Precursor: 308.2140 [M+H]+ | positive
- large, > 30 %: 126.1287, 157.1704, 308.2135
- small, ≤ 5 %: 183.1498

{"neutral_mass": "307.2060", "formula": "C17H26FN3O", "fragments": "157.1704 C9H21N2+; 126.1287 C8H16N+", "smiles": "CCCN1CCC(N(C)C(=O)NCc2ccccc2F)CC1", "instrument": "Bruker timsTOF Pro 2", "collision_energy": "20 eV", "ccs": "173.0"}
